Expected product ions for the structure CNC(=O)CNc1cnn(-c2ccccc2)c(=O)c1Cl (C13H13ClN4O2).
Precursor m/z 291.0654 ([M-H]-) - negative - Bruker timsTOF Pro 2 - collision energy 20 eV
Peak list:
<pre>
79.030 <225>
81.047 <28>
92.050 <23>
109.040 <221>
113.035 <59>
117.045 <25>
131.037 <143>
134.036 <41>
136.052 <819>
145.017 <999>
150.012 <71>
171.056 <42>
198.066 <151>
201.067 <35>
228.079 <331>
264.054 <218>
</pre>
